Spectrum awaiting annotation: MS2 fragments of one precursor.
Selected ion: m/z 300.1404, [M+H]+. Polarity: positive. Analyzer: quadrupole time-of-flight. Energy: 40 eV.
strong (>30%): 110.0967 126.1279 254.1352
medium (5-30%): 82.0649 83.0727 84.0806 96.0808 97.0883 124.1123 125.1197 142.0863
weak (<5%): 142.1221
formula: C15H19F2NO3
smiles: CCC(C(=O)O)N1CCC(Oc2ccc(F)cc2F)CC1
